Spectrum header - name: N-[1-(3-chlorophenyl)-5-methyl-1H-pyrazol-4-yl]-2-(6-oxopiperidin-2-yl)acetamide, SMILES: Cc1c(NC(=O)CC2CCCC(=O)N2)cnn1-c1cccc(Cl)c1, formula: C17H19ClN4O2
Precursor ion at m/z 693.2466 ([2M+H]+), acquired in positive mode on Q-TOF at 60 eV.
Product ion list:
98.0604 501 C5H8NO+
140.0724 90 C7H10NO2+
171.0924 999
191.0362 63 C10H8ClN2+
208.0643 586 C10H11ClN3+
250.0746 810 C12H13ClN3O+
